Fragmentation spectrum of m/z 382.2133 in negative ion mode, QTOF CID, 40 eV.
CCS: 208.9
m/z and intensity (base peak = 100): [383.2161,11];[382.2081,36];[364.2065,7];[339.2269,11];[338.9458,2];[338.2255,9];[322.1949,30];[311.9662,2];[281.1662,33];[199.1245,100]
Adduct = [M-H]-
Neutral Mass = 383.2209
Formula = C22H29N3O3
Fragments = 322.1949 C20H24N3O-; 281.1662 C18H21N2O-; 199.1245 C13H15N2-
Smiles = Cc1nn(-c2ccc(C(=O)NC3CCCC3(C)C)cc2)c(C)c1CCC(=O)O
